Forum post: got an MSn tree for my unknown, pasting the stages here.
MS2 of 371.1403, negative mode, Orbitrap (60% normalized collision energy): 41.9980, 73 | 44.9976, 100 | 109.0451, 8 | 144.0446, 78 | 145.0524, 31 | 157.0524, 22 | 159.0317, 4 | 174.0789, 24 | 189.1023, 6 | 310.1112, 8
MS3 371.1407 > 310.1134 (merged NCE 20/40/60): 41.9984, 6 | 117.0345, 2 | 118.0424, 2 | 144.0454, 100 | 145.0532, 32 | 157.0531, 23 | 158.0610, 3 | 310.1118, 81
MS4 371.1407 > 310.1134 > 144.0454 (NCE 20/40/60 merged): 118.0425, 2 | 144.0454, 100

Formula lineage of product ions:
C20H20FN2O4- -(C2H5O2)-> C18H15FN2O2- -(C9H9FNO)-> C9H6NO-
State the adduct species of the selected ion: [M+HCOO]-
Which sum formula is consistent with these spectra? C19H19FN2O2
Give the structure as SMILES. COc1ccc2[nH]cc(CCNC(=O)Cc3ccc(F)cc3)c2c1
